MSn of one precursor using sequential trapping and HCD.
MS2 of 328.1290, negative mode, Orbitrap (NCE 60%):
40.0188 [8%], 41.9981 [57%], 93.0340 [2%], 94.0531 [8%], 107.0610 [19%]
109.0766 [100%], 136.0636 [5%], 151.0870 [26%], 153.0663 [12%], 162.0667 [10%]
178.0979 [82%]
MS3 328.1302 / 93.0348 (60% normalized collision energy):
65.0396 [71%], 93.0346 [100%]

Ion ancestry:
C17H18N3O4-, minus C11H13N3O3 gives C6H5O-
Question: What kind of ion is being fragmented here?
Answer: [M-H]-
Question: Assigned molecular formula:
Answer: C17H19N3O4
Question: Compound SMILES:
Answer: Cc1nn(C)c(C)c1C(=O)N1CCOc2ccccc2C1C(=O)O
